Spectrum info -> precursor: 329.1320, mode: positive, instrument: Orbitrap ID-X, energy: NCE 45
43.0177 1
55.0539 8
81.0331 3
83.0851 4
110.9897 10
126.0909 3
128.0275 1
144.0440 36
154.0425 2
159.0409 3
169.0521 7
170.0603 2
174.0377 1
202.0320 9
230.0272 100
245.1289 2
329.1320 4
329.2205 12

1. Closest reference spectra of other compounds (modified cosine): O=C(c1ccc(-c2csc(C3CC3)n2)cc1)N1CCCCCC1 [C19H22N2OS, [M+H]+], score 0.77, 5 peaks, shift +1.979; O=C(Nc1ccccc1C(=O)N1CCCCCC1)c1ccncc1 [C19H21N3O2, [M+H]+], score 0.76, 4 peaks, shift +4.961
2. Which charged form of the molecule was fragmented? [M+H]+
3. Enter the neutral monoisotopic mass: 328.1245
4. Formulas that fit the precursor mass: C18H20N2O2S (+0.5 ppm), C12H26Cl2N4S (-2.4 ppm), C15H18F6O (-4.5 ppm), C16H25O3PS (-4.5 ppm), C23H17FO (-4.9 ppm); 29 CHNOPSFCl formulas within 5 ppm
5. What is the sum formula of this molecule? C18H20N2O2S
